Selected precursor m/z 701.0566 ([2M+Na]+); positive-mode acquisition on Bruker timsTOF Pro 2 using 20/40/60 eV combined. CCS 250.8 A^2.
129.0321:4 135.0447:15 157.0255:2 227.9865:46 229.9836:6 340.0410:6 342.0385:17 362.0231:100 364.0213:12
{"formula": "C15H14ClNO4S", "fragments": "227.9865 C7H8ClNNaO2S+, 135.0447 C8H7O2+", "rdbe": "9", "groups": "carboxylic acid; sulfonamide; benzene ring; aryl chloride", "smiles": "CN(C(C(=O)O)c1ccccc1)S(=O)(=O)c1ccccc1Cl"}
